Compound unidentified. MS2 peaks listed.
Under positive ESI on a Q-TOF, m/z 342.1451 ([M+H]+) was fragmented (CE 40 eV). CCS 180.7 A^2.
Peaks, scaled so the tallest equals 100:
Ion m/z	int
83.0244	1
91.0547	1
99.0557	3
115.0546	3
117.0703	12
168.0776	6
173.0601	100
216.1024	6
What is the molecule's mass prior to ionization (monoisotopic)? 341.1376. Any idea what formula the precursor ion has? C18H20N3O4+. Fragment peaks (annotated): 216.1024 C13H14NO2+, 173.0601 C11H9O2+, 168.0776 C7H10N3O2+, 117.0703 C9H9+, 115.0546 C9H7+. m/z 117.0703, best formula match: C9H9+. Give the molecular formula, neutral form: C18H19N3O4. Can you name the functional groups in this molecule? amide; benzene ring; morpholine; furan. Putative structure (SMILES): c1c(C)c(C)cc2oc(C(=O)N3CCOC(c4nnc(C)o4)C3)cc12.
